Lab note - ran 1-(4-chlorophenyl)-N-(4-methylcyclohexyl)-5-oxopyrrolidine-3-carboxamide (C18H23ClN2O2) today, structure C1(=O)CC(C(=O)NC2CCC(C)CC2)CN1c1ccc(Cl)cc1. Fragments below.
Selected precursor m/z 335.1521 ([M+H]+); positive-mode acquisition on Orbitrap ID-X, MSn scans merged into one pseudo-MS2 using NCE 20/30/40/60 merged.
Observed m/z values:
strong (>30%): 140.0260 [C7H7ClN+] 335.1519 [C18H24ClN2O2+]
medium (5-30%): 55.0541 [C4H7+] 75.0228 [C6H3+] 100.0391 [C4H6NO2+] 105.0572 [C7H7N+] 196.1331 [C11H18NO2+] 239.0583 [C11H12ClN2O2+]
